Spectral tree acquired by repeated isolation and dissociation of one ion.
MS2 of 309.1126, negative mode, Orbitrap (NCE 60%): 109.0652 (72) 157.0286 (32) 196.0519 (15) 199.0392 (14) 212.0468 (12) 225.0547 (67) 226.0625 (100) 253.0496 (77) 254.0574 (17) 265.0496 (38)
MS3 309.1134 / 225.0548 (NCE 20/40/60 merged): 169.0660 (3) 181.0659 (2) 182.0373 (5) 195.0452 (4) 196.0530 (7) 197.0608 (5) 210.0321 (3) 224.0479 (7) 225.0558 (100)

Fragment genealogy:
C19H17O4-, minus C5H8O gives C14H9O3-
adduct: [M-H]-
formula: C19H18O4
class: 2-arylbenzofuran flavonoids
np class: Shikimates and Phenylpropanoids; Isoflavonoids
smiles: CC(C)=CCc1c(O)cc(-c2cc3ccc(O)cc3o2)cc1O
name: Moracin C
main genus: Morus
